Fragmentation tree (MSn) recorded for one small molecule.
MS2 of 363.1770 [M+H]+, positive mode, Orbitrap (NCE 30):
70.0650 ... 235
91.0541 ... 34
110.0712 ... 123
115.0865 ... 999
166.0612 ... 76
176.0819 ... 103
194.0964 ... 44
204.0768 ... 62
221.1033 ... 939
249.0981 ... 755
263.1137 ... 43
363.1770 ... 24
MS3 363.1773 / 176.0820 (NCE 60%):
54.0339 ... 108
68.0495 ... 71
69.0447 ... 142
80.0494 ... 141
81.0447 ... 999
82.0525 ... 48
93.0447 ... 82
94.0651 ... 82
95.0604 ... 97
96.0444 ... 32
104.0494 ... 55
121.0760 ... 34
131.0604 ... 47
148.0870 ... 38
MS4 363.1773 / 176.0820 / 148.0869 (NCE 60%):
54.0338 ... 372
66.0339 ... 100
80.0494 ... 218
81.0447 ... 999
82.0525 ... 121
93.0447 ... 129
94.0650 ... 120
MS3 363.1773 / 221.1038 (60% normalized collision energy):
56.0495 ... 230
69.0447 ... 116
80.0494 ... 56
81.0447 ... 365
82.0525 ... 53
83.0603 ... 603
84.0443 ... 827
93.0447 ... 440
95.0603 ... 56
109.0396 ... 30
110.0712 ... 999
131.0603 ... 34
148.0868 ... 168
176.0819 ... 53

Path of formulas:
C16H23N6O4+, minus C7H13N3O3 gives C9H10N3O+, minus CO gives C8H10N3+
C16H23N6O4+, minus C6H10N2O2 gives C10H13N4O2+
- Candidate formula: C16H22N6O4
- Which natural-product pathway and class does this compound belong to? Amino acids and Peptides > Small peptides > Tripeptides
- Connectivity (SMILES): NC(=O)C1CCCN1C(=O)C(Cc1cnc[nH]1)NC(=O)C1CCC(=O)N1
- Name: protirelin
